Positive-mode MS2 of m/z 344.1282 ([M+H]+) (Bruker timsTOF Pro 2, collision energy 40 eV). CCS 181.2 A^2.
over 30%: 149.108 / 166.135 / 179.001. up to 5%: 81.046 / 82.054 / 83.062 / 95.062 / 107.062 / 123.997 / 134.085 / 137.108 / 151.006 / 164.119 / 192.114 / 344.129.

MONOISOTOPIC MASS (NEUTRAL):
343.1200
Formulas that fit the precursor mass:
C17H18ClN5O (+2.7 ppm), C12H24ClFN3O3P (-5.4 ppm), C14H24ClF2NO2S (+7.3 ppm), C14H28Cl2NO2P (-7.4 ppm), C11H23Cl2N5O3 (+9.1 ppm); 69 CHNOPSFCl formulas within 10 ppm
What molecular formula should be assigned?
C17H18ClN5O
Precursor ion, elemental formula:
C17H19ClN5O+
Tentative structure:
O=C(c1n[nH]c2ccc(Cl)cc12)N1CCC(Cc2ncc[nH]2)CC1
